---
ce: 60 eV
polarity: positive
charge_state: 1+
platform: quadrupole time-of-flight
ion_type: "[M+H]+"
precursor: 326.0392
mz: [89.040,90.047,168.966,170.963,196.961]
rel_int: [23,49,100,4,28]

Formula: C14H16BrNO3
Fragments: 196.961 C8H6BrO+, 168.966 C7H6Br+, 90.047 C7H6+
Smiles: Cc1cc(Br)ccc1C(=O)N1CCC(C)(C(=O)O)C1
